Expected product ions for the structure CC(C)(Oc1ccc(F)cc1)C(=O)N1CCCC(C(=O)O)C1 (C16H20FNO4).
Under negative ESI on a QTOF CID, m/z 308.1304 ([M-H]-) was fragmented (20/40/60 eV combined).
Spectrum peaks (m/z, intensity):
intense: [111.0251 [C6H4FO-]	178.1033 [C11H13FN-]	308.1299 [C16H19FNO4-]]
moderate: [196.0973 [C10H14NO3-]	264.1396 [C15H19FNO2-]]
faint: [91.0182 [C6H3O-]	152.1082 [C9H14NO-]]
CCS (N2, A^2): 184.9
